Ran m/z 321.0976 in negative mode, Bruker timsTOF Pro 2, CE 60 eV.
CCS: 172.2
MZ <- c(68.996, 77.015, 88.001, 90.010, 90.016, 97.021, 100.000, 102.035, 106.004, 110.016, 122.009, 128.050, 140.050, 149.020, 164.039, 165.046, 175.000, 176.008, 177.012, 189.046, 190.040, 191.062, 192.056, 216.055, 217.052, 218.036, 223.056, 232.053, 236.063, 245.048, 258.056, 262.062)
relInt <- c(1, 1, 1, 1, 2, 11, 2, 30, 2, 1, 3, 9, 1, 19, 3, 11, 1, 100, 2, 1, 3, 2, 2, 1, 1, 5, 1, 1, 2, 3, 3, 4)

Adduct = [M-H]-
Formula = C15H13F3N4O
Name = 3-(4-cyanophenyl)-N-[1-methyl-5-(trifluoromethyl)-1H-pyrazol-4-yl]propanamide
Smiles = Cn1ncc(NC(=O)CCc2ccc(C#N)cc2)c1C(F)(F)F
